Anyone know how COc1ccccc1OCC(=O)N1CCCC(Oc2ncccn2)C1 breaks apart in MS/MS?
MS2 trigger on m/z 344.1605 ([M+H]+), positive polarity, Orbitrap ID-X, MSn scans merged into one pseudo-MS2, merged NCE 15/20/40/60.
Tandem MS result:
56.0494 42 C3H6N+
65.0385 58 C5H5+
68.0494 169 C4H6N+
77.0385 84 C6H5+
79.0541 59 C6H7+
82.0650 143 C5H8N+
83.0728 209 C5H9N+
84.0806 389 C5H10N+
95.0491 58 C6H7O+
96.0806 113 C6H10N+
97.0884 54 C6H11N+
109.0646 54 C7H9O+
121.0283 410 C7H5O2+
122.0361 678 C7H6O2+
125.0596 101 C7H9O2+
125.0834 129 C7H11NO+
137.0596 454 C8H9O2+
194.0812 64 C10H12NO3+
220.1333 97 C13H18NO2+
248.1281 999 C14H18NO3+
